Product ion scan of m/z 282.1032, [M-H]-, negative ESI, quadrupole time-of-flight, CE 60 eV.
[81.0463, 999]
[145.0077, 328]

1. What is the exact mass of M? 283.1103
2. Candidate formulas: C11H17N5O2S (+0.6 ppm), C10H22ClN3O2S (-5.8 ppm), C18H18ClN (-8.1 ppm), C9H16F3N5S (+9.3 ppm); 22 CHNOPSFCl formulas within 10 ppm
3. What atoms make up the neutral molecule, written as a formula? C11H17N5O2S
4. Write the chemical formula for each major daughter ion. 145.0077 C4H5N2O2S-, 81.0463 C4H5N2-
5. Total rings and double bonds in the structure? 6
6. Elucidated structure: Cn1nccc1S(=O)(=O)Nc1cnn(C(C)(C)C)c1
